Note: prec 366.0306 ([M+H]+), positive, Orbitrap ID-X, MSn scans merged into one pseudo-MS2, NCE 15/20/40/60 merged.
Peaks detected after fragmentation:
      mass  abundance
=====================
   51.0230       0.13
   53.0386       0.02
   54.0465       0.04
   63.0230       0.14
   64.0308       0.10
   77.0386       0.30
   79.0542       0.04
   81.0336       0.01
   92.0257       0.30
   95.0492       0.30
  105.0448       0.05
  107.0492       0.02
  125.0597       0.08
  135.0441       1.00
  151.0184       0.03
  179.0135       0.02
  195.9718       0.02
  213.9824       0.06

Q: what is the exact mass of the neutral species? 365.0222
State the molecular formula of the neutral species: C17H13Cl2NO4
Ion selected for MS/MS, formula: C17H14Cl2NO4+
Fragment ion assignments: 135.0441 C8H7O2+; 95.0492 C6H7O+; 77.0386 C6H5+
Which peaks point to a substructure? 135.0441 = methylenedioxybenzyl or methoxybenzoyl, 77.0386 = phenyl
Q: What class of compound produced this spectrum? Carbonyl compounds
Which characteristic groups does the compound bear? lactam, ketone, alcohol, methoxy, benzene ring, aryl chloride
What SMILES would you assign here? COc1ccc(C(=O)CC2(O)C(=O)Nc3c(Cl)ccc(Cl)c32)cc1
So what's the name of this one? YK-4-279
